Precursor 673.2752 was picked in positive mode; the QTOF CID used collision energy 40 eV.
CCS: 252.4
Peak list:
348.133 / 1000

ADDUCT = [2M+Na]+
FORMULA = C18H19N3O3
